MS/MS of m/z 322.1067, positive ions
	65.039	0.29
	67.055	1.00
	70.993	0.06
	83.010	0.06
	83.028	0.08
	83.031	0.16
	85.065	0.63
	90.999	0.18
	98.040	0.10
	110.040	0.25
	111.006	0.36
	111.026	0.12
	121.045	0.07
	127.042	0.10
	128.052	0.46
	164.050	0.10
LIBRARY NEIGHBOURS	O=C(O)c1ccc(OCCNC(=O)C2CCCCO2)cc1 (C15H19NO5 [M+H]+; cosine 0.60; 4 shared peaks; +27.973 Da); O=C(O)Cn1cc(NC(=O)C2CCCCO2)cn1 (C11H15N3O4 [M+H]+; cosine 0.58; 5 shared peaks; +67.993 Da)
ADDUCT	[M+H]+
CANDIDATE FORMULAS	C14H15F4NO3 (+1.9 ppm), C12H12FN7O3 (+2.7 ppm), C12H15ClF3N5 (+8.1 ppm), C13H21FNO3PS (+9.5 ppm); 63 CHNOPSFCl formulas within 10 ppm
FORMULA	C14H15F4NO3
FRAGMENTS	164.050 C9H7FNO+, 127.042 C6H6FNO+, 111.006 C3H2F3O+, 110.040 C6H5FN+, 98.040 C5H5FN+, 90.999 C3HF2O+, 85.065 C5H9O+, 67.055 C5H7+
NAME	3,3,3-trifluoro-N-{5-fluoro-2-[(oxolan-2-yl)methoxy]phenyl}propanamide
SMILES	O=C(CC(F)(F)F)Nc1cc(F)ccc1OCC1CCCO1
INSTRUMENT	Bruker timsTOF Pro 2
COLLISION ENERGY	60 eV
CCS	162.8
